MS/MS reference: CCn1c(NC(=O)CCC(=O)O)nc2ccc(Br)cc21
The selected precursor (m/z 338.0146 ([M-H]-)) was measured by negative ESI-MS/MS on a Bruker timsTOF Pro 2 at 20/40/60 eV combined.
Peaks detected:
mz: 209.968, int: 100 | mz: 237.999, int: 90 | mz: 78.919, int: 17 | mz: 99.009, int: 3 | mz: 208.959, int: 3
CCS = 170.9
